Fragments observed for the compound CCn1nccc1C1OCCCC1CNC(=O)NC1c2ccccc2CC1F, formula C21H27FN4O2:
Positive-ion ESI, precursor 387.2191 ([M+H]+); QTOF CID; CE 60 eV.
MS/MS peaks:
DOMINANT (> 30 %): 181.1343, 135.0924, 135.0610 [C9H8F+], 115.0550, 109.0767, 81.0461
INTERMEDIATE (5–30 %): 163.1236 [C7H16FN2O+], 147.0922 [C9H11N2+], 121.0772, 119.0609 [C7H7N2+], 107.0612, 94.0658
